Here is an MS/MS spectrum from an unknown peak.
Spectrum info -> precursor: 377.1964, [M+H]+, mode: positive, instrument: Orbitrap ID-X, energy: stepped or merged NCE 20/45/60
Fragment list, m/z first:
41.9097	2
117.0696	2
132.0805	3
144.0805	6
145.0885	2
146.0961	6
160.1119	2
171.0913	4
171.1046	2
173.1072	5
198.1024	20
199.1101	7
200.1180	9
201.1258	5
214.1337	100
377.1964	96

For [M+H]+ the neutral molecule weighs 377.1964 - 1.0073 = 376.1891.
The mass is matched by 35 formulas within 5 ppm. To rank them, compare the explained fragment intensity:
C17H25ClN8 +0.1 ppm, 98%
C22H24N4O2 -2.1 ppm, 98%
C15H24N10S -4.0 ppm, 98%
C20H23F3N4 +4.4 ppm, 98%
Fragment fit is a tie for C22H24N4O2 and C17H25ClN8. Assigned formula C22H24N4O2 (-2.1 ppm, RDBE 13).
Taking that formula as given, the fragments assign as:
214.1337 C13H16N3+, loss of C9H9NO2
201.1258 C12H15N3+, loss of C10H10NO2
200.1180 C12H14N3+, loss of C10H11NO2
199.1101 C12H13N3+, loss of C10H12NO2
198.1024 C12H12N3+, loss of C10H13NO2
173.1072 C11H13N2+, loss of C11H12N2O2
171.0913 C11H11N2+, loss of C11H14N2O2
Cleavage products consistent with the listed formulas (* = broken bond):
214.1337 *Cn1cc(-c2ccc(C)cc2)c(N(C)C)n1
201.1258 *n1cc(-c2ccc(C)cc2)c(N(C)C)n1
200.1180 *n1cc(-c2ccc(C)cc2)c(N(C)C)n1
199.1101 *n1cc(-c2ccc(C)cc2)c(N(C)C)n1
Annotation: CC(=O)c1cccc(NC(=O)Cn2cc(-c3ccc(C)cc3)c(N(C)C)n2)c1, C22H24N4O2
